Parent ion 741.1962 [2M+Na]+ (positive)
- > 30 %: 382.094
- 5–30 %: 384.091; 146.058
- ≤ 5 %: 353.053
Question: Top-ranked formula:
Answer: C18H18ClN3O3
Question: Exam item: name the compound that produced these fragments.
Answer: N-[1-(2-chlorophenyl)-2-oxopyrrolidin-3-yl]-3-ethoxypyridine-2-carboxamide
Question: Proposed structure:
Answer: CCOc1cccnc1C(=O)NC1CCN(c2ccccc2Cl)C1=O
Question: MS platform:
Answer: Bruker timsTOF Pro 2
Question: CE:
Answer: 60 eV
Question: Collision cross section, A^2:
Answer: 256.7
